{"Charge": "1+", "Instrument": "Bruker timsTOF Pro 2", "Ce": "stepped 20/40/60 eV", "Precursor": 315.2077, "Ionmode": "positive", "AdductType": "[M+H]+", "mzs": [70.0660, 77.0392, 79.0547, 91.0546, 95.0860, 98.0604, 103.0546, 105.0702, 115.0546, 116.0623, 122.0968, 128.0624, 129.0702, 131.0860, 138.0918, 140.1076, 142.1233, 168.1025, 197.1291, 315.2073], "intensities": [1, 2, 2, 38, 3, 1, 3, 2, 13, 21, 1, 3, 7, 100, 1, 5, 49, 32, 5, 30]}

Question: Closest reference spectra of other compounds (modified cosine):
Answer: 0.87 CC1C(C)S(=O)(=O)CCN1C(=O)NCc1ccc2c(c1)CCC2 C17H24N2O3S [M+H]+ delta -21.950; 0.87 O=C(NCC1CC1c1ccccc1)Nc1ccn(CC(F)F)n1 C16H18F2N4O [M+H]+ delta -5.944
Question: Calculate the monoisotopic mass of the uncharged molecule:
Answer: 314.1994
Question: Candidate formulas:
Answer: C12H26N8S (+1.0 ppm), C18H31ClO2 (-2.7 ppm), C19H26N2O2 (+3.2 ppm), C9H24F2N8O2 (+4.4 ppm); 19 CHNOPSFCl formulas within 10 ppm
Question: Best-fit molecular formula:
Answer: C19H26N2O2
Question: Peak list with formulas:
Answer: 168.1025 C9H14NO2+; 142.1233 C8H16NO+; 140.1076 C8H14NO+; 131.0860 C10H11+; 129.0702 C10H9+; 116.0623 C9H8+; 115.0546 C9H7+; 91.0546 C7H7+
Question: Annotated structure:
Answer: O=C(NCc1ccc(C2CC2)cc1)N1CCC(C2CCOC2)C1
